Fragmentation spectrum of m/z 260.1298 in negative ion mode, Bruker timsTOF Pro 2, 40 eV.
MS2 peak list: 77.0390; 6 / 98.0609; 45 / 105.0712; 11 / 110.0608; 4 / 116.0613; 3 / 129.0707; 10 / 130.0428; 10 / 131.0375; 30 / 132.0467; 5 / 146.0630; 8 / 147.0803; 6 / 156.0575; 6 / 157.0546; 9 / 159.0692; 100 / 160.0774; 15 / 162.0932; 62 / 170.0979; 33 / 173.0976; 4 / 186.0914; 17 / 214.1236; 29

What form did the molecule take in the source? [M-H]-
Monoisotopic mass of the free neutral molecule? 261.1365
Ion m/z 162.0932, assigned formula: C10H12NO-
What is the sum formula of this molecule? C15H19NO3
double_bond_equivalents: 7
Substructure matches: carboxylic acid, amide, benzene ring
Elucidated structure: CCc1ccccc1C(=O)N(CC(=O)O)CC1CC1
